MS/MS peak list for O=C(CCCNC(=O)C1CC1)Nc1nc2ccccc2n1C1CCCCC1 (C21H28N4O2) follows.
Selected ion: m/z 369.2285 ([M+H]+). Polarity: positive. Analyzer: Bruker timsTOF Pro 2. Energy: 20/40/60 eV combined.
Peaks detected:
**big peaks (> 30 %)** 134.072 [C7H8N3+]	216.151 [C13H18N3+]	369.229 [C21H29N4O2+]
**mid-size peaks (5–30 %)** 154.087 [C8H12NO2+]	160.051 [C8H6N3O+]	202.099 [C11H12N3O+]	287.152 [C15H19N4O2+]
**small peaks (≤ 5 %)** 86.061 [C4H8NO+]	201.114 [C11H13N4+]	284.177 [C17H22N3O+]
CCS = 190.0
